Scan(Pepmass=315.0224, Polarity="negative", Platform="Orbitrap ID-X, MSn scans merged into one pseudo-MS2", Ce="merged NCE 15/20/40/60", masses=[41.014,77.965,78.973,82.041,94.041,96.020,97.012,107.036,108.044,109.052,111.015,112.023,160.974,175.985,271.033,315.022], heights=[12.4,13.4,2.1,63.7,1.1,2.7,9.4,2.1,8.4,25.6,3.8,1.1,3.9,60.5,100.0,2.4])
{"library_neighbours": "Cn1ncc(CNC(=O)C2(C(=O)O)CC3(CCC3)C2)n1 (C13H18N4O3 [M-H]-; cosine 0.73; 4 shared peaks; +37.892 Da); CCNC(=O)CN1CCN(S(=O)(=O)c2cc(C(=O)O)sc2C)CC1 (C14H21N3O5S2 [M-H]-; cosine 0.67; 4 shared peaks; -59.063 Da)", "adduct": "[M-H]-", "candidate_formulas": "C10H12N4O4S2 (-1.0 ppm), C10H9F5N2O2S (-2.6 ppm), C10H15ClF2N2OS2 (+4.5 ppm); 46 CHNOPSFCl formulas within 5 ppm", "formula": "C10H12N4O4S2", "fragments": "271.033 C9H11N4O2S2-; 175.985 C5H6NO2S2-; 109.052 C4H5N4-; 82.041 C3H4N3-; 77.965 NO2S-", "smiles": "C(Cc1ncn[nH]1)NS(=O)(=O)c1cc(C)c(C(=O)O)s1"}
